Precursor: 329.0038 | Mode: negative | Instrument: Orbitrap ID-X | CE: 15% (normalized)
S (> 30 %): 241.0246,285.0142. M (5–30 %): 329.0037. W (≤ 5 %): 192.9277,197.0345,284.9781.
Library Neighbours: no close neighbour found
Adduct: [M-H]-
Neutral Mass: 330.0124
Formula: C14H6N2O8
Neutral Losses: CO2 (carbon dioxide) to 285.0142
Class: Pyrroloquinolines
Np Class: Alkaloids / Nicotinic acid alkaloids / Pyridine alkaloids
Groups: carboxylic acid; ketone; pyridine
Name: pyrroloquinoline quinone
Smiles: O=C(O)c1cc(C(=O)O)c2c(n1)C(=O)C(=O)c1cc(C(=O)O)[nH]c1-2
Main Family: Theonellidae
